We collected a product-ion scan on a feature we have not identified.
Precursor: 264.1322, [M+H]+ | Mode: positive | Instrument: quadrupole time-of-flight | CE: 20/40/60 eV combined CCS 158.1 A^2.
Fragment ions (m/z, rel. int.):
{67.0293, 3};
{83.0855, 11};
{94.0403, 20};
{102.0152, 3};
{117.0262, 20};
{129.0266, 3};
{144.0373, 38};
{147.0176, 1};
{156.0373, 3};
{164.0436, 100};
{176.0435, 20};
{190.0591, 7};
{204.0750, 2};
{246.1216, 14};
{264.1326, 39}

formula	C11H16F3N3O
smiles	CC(C)CC(CO)Nc1nccc(C(F)(F)F)n1
